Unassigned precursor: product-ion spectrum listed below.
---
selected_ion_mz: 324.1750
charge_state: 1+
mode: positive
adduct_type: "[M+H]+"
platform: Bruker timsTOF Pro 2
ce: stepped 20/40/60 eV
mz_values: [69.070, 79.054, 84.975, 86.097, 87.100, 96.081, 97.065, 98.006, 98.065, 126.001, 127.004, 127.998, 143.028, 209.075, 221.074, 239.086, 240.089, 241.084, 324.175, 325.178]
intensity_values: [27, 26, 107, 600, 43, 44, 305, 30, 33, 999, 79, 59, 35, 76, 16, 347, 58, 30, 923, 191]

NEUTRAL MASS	323.1667
FRAGMENTS	239.086 C11H15N2O2S+; 209.075 C10H13N2OS+; 126.001 C5H4NOS+; 97.065 C6H9O+; 86.097 C5H12N+
NEUTRAL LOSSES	C5H11N (piperidine) to 239.086
FORMULA	C16H25N3O2S
RDBE	6
SMILES	Cc1nscc1C(=O)NCC1(N2CCCCC2)CCOCC1
NAME	3-methyl-N-{[4-(piperidin-1-yl)oxan-4-yl]methyl}-1,2-thiazole-4-carboxamide
